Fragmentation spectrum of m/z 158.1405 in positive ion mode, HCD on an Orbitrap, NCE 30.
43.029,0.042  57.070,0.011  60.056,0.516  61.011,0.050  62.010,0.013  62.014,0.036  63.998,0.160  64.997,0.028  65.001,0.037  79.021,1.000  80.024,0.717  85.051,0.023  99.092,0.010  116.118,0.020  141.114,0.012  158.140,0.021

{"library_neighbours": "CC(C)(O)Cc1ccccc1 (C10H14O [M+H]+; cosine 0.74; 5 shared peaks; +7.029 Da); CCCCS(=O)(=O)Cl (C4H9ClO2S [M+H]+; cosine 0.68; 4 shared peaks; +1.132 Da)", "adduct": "[M+H]+", "candidate_formulas": "C6H15N5 (+3.0 ppm)", "formula": "C6H15N5", "smiles": "CCCCN=C(N)N=C(N)N", "name": "Buformin"}
